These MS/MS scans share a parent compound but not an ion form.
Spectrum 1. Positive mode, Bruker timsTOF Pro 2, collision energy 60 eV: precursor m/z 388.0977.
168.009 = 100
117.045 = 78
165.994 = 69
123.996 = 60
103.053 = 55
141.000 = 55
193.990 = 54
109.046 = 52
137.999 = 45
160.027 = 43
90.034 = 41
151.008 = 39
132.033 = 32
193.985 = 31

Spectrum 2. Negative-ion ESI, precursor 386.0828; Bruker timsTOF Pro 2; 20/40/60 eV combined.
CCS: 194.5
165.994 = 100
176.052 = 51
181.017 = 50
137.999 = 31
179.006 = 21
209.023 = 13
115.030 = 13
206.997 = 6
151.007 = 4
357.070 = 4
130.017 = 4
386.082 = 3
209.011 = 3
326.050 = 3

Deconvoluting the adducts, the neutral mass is 387.0904 from 388.0977 as [M+H]+; 387.0901 from 386.0828 as [M-H]-.
Formula	C18H15ClFN5O2
Fragments	from the [M-H]- precursor, 209.023 C8H6ClN4O-; 176.052 C10H7FNO-
Smiles	C1C(NC(=O)c2cc(Cl)c(-n3cnnn3)cc2OC)C1c1cccc(F)c1
